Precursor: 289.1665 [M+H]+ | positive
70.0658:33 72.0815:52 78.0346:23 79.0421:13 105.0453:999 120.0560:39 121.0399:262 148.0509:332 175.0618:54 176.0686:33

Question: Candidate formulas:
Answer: C15H20N4O2 (+2.1 ppm), C13H25N2O3P (-3.7 ppm), C10H21ClN8 (+5.0 ppm), C8H17FN10O (+7.4 ppm); 15 CHNOPSFCl formulas within 10 ppm
Question: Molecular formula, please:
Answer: C15H20N4O2
Question: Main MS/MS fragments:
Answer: 148.0509 C7H6N3O+, 121.0399 C6H5N2O+, 105.0453 C6H5N2+
Question: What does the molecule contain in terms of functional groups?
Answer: amide; pyridine
Question: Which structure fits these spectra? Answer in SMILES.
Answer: CC(C)C(=O)NC(c1nc(-c2ccncc2)no1)C(C)C
Question: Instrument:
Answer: Bruker timsTOF Pro 2
Question: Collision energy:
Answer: 40 eV
